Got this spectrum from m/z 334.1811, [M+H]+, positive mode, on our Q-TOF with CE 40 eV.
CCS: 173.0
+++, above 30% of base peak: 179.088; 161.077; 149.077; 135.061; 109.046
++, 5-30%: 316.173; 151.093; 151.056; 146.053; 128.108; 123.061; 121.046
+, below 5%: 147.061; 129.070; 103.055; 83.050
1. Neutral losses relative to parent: H2O (water) to 316.173
2. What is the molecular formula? C19H24FNO3
3. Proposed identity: 7-[4-(3-fluorophenyl)oxane-4-carbonyl]-2-oxa-7-azaspiro[4.4]nonane
4. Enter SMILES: c1(F)cccc(C2(C(=O)N3CCC4(CCOC4)C3)CCOCC2)c1
